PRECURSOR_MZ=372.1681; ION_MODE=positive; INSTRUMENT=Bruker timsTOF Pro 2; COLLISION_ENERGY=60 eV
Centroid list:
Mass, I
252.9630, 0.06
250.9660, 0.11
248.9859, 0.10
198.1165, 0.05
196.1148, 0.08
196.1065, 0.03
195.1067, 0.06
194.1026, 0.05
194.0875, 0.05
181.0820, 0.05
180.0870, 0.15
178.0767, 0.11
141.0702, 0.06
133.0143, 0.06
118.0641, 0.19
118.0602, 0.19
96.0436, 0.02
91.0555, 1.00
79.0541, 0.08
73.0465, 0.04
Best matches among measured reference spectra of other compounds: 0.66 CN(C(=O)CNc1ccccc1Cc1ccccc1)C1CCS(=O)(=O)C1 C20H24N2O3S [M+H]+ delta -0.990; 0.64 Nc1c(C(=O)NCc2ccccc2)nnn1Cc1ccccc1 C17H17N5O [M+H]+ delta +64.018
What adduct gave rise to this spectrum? [M+Na]+
Candidate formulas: C21H23N3O2 (-0.4 ppm), C14H23N9S (-2.4 ppm), C16H29FNO4P (-8.4 ppm); 37 CHNOPSFCl formulas within 10 ppm
Identify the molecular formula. C21H23N3O2
Elemental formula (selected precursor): C21H23N3NaO2+
Characteristic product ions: 91.0555 = benzyl/tropylium
What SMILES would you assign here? C1CC(c2nc(CNc3ccccc3Cc3ccccc3)no2)CCO1
Name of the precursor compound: 2-benzyl-N-{[5-(oxan-4-yl)-1,2,4-oxadiazol-3-yl]methyl}aniline
